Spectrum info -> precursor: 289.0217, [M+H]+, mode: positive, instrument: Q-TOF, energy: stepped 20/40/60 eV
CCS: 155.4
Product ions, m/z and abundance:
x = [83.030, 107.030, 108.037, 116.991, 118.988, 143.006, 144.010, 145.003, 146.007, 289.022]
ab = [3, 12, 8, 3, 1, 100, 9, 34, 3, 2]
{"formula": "C11H10ClFN2O2S", "smiles": "CS(=O)(=O)c1nccn1Cc1ccc(F)cc1Cl"}
